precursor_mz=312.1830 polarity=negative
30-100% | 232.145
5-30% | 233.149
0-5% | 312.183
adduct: [M-H]-
candidate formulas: C17H23N5O (+0.1 ppm), C12H23F4N5 (+4.2 ppm), C16H27NO5 (+4.3 ppm), C11H28ClN5O3 (+7.1 ppm), C12H29FN3O3P (-8.9 ppm); 18 CHNOPSFCl formulas within 10 ppm
formula: C17H23N5O
rdbe: 9
smiles: c1c[nH]c(CN(C)c2ccc(C(=O)N3CCC(C)CC3)cn2)n1
instrument: Bruker timsTOF Pro 2
collision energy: 20 eV
ccs: 188.0
